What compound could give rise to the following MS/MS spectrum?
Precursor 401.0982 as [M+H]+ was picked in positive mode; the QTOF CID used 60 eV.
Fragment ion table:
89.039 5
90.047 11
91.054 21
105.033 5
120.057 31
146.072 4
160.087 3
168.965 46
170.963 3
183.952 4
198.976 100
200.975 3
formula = C19H21BrN4O
smiles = COc1ccc(Br)c(CN2CCC(c3nnc4ccccn34)CC2)c1
